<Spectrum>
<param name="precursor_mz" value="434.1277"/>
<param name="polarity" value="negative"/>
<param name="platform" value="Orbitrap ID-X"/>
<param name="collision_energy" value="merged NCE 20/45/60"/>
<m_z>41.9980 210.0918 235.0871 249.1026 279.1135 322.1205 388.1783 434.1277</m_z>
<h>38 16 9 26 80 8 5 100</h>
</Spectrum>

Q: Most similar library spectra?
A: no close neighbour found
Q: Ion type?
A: [M-H]-
Q: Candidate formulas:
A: C24H22ClN3O3 (0.0 ppm), C15H24F3NO10 (-0.6 ppm), C20H26ClF3NO2P (+1.8 ppm), C15H26N5O6PS (+1.9 ppm); 101 CHNOPSFCl formulas within 5 ppm
Q: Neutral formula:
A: C24H22ClN3O3
Q: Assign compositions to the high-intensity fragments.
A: 322.1205 C18H16N3O3-; 279.1135 C17H15N2O2-; 249.1026 C16H13N2O-; 235.0871 C15H11N2O-; 210.0918 C14H12NO-; 41.9980 CNO-
Q: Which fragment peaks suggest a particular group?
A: 41.9980 = cyanate
Q: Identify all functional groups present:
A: amide, benzene ring, aryl chloride
Q: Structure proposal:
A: Cc1ccc(C(=O)Nc2ccc(C(=O)NCCNC(=O)c3ccccc3Cl)cc2)cc1
